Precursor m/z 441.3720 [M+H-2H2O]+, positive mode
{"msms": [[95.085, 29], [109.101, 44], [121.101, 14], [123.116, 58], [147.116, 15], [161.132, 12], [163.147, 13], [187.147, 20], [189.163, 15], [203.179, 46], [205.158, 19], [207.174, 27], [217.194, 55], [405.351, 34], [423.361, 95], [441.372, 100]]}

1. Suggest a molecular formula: C30H52O4
2. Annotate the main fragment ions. 423.361 C30H47O+, 405.351 C30H45+, 217.194 C16H25+, 207.174 C14H23O+, 203.179 C15H23+, 123.116 C9H15+, 109.101 C8H13+, 95.085 C7H11+
3. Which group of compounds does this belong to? Lipids and lipid-like molecules > Prenol lipids > Triterpenoids
4. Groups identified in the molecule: alcohol, steroid-type tetracycle, prenyl
5. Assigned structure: CC12CCC(C(C)(O)CCC=C(C)C)C1C(O)CC1C3(C)CCC(O)C(C)(C)C3C(O)CC12C
6. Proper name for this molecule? Protopanaxatriol
7. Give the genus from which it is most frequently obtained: Panax
8. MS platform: Orbitrap ID-X
9. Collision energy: NCE 20%
